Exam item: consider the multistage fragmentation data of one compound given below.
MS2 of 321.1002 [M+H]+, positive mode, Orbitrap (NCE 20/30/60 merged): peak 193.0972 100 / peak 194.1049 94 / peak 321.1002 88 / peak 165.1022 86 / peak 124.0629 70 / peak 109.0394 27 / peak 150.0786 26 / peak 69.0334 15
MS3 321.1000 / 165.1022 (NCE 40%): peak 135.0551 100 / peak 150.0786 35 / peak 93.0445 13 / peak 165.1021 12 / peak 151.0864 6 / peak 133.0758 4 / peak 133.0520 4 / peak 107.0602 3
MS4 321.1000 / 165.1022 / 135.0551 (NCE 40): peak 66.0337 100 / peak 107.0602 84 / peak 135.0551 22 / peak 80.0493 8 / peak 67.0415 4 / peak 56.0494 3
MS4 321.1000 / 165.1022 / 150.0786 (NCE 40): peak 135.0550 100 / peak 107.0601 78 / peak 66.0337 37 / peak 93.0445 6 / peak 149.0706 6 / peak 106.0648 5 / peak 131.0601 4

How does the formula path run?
C16H18ClN2O3+, minus C7H5ClO2 gives C9H13N2O+, minus C2H6 gives C7H7N2O+
C16H18ClN2O3+, minus C7H5ClO2 gives C9H13N2O+, minus CH3 gives C8H10N2O+
{"formula": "C16H17ClN2O3", "smiles": "COc1ccc(NC(=O)C(C)(C)Oc2ccc(Cl)cc2)cn1"}
